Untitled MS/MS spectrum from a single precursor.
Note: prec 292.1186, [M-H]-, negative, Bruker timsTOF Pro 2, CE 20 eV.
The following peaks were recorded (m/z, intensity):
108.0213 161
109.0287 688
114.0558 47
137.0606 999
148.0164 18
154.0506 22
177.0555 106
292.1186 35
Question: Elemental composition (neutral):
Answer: C15H19NO5
Question: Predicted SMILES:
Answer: CCOc1ccccc1OCC(=O)N(CC(=O)O)C1CC1
Question: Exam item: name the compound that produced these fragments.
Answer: 2-[N-cyclopropyl-2-(2-ethoxyphenoxy)acetamido]acetic acid
